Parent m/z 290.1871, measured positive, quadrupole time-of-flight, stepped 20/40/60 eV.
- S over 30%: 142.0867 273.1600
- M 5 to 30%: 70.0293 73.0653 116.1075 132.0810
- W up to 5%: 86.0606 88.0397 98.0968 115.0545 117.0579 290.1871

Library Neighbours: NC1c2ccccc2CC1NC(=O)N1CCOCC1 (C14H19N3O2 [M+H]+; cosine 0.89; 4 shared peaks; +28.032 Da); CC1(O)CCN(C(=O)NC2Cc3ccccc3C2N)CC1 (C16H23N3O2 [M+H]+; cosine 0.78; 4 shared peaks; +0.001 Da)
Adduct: [M+H]+
Neutral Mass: 289.1790
Candidate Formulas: C9H23N9S (+0.4 ppm), C16H23N3O2 (+2.8 ppm), C14H28NO3P (-3.0 ppm), C11H24ClN7 (+5.7 ppm), C9H20FN9O (+8.1 ppm); 10 CHNOPSFCl formulas within 10 ppm
Formula: C16H23N3O2
Fragments: 273.1600 C16H21N2O2+; 142.0867 C7H12NO2+; 132.0810 C9H10N+; 73.0653 C4H9O+; 70.0293 C3H4NO+
Neutral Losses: H3N (ammonia) to 273.1600
Smiles: CC1(C)CN(C(=O)NC2Cc3ccccc3C2N)CCO1
Name: N-[(1R,2R)-1-amino-2,3-dihydro-1H-inden-2-yl]-2,2-dimethylmorpholine-4-carboxamide
